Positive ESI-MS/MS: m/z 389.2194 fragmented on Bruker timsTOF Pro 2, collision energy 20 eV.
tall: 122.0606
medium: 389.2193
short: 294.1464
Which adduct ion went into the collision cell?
[M+H]+
Neutral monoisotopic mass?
388.2111
Formula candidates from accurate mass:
C23H27F3N2 (-1.3 ppm), C18H33N2O5P (-1.5 ppm), C20H28N4O4 (+2.8 ppm), C17H32ClF3N2O2 (+4.3 ppm), C13H33N4O7P (+8.9 ppm); 67 CHNOPSFCl formulas within 10 ppm
Determine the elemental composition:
C20H28N4O4
Top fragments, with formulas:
122.0606 C7H8NO+
Any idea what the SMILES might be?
COC1(c2nc(C3CCOCC3)no2)CCN(C(=O)c2ccc(C)n2C)CC1
Give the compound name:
1-(1,5-dimethyl-1H-pyrrole-2-carbonyl)-4-methoxy-4-[3-(oxan-4-yl)-1,2,4-oxadiazol-5-yl]piperidine
